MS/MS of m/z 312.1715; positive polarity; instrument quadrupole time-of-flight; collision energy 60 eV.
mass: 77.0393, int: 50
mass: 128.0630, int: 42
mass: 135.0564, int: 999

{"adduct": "[M+H]+", "formula": "C18H21N3O2", "diagnostic_ions": "77.0393 = phenyl", "name": "N-{[(2R,3S)-2-phenyloxolan-3-yl]methyl}-1H,4H,5H,6H-cyclopenta[c]pyrazole-3-carboxamide", "smiles": "O=C(NCC1CCOC1c1ccccc1)c1n[nH]c2c1CCC2"}
